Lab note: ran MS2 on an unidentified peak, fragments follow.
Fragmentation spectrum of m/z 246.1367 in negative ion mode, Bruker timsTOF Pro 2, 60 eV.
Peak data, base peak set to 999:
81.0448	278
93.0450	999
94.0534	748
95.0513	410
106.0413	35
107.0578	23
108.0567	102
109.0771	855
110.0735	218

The [M-H]- assignment implies a neutral mass of 246.1367 + 1.0073 = 247.1440 Da.
A 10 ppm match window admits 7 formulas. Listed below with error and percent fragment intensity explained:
C9H18FN5O2 -1.9 ppm, 99%
C12H17N5O +2.7 ppm, 99%
C10H22N3O2P -4.0 ppm, 98%
C11H22ClN3O -4.7 ppm, 68%
C11H21NO5 +8.1 ppm, 48%
Rather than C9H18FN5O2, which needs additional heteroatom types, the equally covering C12H17N5O is selected (+2.7 ppm, RDBE 7).
Given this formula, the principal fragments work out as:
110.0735 C5H8N3-, loss of C7H8N2O
109.0771 C6H9N2-, loss of C6H7N3O
108.0567 C5H6N3-, loss of C7H10N2O
106.0413 C5H4N3-, loss of C7H12N2O
94.0534 C5H6N2-, loss of C7H10N3O
93.0450 C5H5N2-, loss of C7H11N3O
81.0448 C4H5N2-, loss of C8H11N3O
Structure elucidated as Cc1cc(NC(=O)c2cc(C(C)C)[nH]n2)n(C)n1; its formula is C12H17N5O.
